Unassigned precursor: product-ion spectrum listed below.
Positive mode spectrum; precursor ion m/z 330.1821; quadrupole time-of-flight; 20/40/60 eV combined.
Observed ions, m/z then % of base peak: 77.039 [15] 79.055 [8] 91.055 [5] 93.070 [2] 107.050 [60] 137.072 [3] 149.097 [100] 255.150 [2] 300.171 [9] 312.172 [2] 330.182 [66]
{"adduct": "[M+H]+", "formula": "C18H23N3O3", "smiles": "CCCOc1cccc(CNC(=O)Cn2cc3c(n2)CCOC3)c1"}
